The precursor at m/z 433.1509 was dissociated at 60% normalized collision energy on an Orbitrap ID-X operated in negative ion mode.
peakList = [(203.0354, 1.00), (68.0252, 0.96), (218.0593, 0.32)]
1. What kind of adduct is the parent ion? [M-H]-
2. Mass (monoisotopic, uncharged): 434.1590
3. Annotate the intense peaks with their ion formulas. 203.0354 C11H7O4-, 68.0252 C2H2N3-
4. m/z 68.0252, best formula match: C2H2N3-
5. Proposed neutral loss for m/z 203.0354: C12H14N4O
6. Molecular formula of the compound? C23H22N4O5
7. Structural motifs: amide, methoxy, benzene ring
8. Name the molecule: 2-(5,7-dimethoxy-4-methyl-2-oxo-2H-chromen-3-yl)-N-[4-(1H-1,2,4-triazol-1-ylmethyl)phenyl]acetamide
9. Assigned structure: COc1cc(OC)c2c(C)c(CC(=O)Nc3ccc(Cn4cncn4)cc3)c(=O)oc2c1
